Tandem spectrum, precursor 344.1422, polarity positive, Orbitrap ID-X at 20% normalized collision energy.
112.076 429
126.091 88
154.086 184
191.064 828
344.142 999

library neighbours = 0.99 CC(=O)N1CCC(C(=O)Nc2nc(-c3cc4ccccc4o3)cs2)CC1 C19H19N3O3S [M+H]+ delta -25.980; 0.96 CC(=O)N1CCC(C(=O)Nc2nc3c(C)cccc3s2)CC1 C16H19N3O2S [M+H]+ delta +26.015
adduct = [M+H]+
candidate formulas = C18H21N3O2S (-1.5 ppm), C14H24ClF2NO4 (-3.7 ppm), C10H20ClF2N7O2 (+4.1 ppm); 30 CHNOPSFCl formulas within 5 ppm
formula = C18H21N3O2S
precursor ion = C18H22N3O2S+
fragments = 191.064 C10H11N2S+, 154.086 C8H12NO2+, 112.076 C6H10NO+
groups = amide; benzene ring; piperidine; thiazole
smiles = CC(=O)N1CCC(C(=O)Nc2nc(-c3ccccc3C)cs2)CC1
